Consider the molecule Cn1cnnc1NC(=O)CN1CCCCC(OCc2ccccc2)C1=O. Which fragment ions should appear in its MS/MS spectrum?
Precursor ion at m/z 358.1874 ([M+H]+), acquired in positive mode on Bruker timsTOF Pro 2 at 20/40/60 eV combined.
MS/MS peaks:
strong [30-100%] | 260.1291 91.0547 98.0971
medium [5-30%] | 232.1337 189.1144 204.1390 358.1876
weak [0-5%] | 99.0670
CCS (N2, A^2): 177.0
